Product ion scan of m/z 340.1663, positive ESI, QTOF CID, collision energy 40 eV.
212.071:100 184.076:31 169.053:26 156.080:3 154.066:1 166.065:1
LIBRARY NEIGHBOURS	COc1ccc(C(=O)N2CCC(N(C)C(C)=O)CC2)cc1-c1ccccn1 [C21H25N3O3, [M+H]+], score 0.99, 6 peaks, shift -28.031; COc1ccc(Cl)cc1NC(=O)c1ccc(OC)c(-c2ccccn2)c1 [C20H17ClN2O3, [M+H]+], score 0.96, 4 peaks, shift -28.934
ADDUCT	[M+H]+
FORMULA	C19H21N3O3
FRAGMENTS	212.071 C13H10NO2+, 184.076 C12H10NO+, 169.053 C11H7NO+, 156.080 C11H10N+
GROUPS	amide; methoxy; benzene ring; pyridine; pyrrolidine
SMILES	COc1ccc(C(=O)N2CC(C)C(C(N)=O)C2)cc1-c1ccccn1
